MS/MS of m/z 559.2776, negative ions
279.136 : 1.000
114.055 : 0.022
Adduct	[2M-H]-
Formula	C14H20N2O4
Smiles	CCc1noc(CC)c1CC(=O)N1CCC(C(=O)O)C1
Name	1-[2-(3,5-diethyl-1,2-oxazol-4-yl)acetyl]pyrrolidine-3-carboxylic acid
Instrument	Bruker timsTOF Pro 2
Collision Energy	20 eV
Ccs	234.9
